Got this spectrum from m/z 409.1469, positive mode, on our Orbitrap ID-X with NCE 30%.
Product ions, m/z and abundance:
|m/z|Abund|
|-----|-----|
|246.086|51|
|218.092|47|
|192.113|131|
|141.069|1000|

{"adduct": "[M+H]+", "neutral_mass": "408.1398", "formula": "C22H18F2N4O2", "rdbe": "15"}
